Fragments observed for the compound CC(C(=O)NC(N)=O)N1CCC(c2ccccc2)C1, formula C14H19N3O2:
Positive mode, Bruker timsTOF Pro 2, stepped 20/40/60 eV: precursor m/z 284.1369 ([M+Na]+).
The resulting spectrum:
# mass;Int.
91.054;12
129.071;4
131.086;19
174.128;100
196.110;5
241.132;6
267.111;26
284.137;23
